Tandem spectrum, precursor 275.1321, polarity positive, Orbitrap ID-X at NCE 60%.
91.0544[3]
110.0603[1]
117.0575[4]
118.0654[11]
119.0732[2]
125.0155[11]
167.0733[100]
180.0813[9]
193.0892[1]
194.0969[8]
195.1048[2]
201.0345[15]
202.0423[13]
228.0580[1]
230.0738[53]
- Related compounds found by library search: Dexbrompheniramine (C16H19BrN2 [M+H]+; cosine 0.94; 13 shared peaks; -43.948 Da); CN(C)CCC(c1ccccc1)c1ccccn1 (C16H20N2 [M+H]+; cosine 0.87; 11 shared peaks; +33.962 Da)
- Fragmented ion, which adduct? [M+H]+
- Neutral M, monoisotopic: 274.1237
- Formula: C16H19ClN2
- What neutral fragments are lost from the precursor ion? C2H7N (dimethylamine or ethylamine) to 230.0738
- Are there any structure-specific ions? 125.0155 = chlorobenzyl; 91.0544 = benzyl/tropylium
- Which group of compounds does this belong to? Pheniramines
- SMILES: c1cc(C(CCN(C)C)c2ccccn2)ccc1Cl
- Name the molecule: Dexchlorpheniramine
